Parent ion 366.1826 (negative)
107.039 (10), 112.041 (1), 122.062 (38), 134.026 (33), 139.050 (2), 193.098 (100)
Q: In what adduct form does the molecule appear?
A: [M-H]-
Q: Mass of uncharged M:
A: 367.1896
Q: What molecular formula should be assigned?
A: C21H25N3O3
Q: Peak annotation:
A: 193.098 C10H13N2O2-; 134.026 C7H4NO2-; 122.062 C7H8NO-
Q: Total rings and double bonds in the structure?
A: 11
Q: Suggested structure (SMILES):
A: COc1cccc(NC(=O)CN(C)C(=O)CN2CCc3ccccc3C2)c1
Q: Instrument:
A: Bruker timsTOF Pro 2
Q: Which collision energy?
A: 40 eV
Q: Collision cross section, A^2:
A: 194.7
